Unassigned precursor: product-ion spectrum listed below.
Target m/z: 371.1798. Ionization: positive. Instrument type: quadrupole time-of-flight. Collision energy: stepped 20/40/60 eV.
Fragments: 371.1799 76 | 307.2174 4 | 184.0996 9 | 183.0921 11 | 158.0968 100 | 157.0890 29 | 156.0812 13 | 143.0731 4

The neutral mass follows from [M+H]+ as 371.1798 - 1.0073 = 370.1725 Da.
Mass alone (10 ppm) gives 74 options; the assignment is C21H26N2O2S, error +2.8 ppm, RDBE 10.
Sub-formulas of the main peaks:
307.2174 C21H27N2+, loss of sulfur dioxide (O2S)
184.0996 C12H12N2+, loss of C9H15O2S
183.0921 C12H11N2+, loss of C9H16O2S
158.0968 C11H12N+, loss of C10H15NO2S
157.0890 C11H11N+, loss of C10H16NO2S
156.0812 C11H10N+, loss of C10H17NO2S
143.0731 C10H9N+, loss of C11H18NO2S
Pretty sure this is C1CC23CS(=O)(=O)N(Cc4cnc5ccc(C)cc5c4)C2CC1C3(C)C - formula checks out as C21H26N2O2S.
